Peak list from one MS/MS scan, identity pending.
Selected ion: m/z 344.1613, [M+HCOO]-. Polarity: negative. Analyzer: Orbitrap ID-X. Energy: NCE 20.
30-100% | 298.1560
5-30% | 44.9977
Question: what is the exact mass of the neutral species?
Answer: 299.1634
Question: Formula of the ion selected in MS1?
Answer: C18H22N3O4-
Question: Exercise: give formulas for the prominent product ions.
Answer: 298.1560 C17H20N3O2-
Question: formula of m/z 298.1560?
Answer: C17H20N3O2-
Question: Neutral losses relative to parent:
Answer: CH2O2 (formic acid from the adduct) to 298.1560
Question: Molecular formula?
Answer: C17H21N3O2
Question: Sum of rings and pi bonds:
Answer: 9
Question: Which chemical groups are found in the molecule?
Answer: amide, secondary amine, benzene ring, pyrrolidine
Question: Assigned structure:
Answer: Cc1ncc(-c2ccc(NC(=O)CCC3CCNC3)cc2)o1
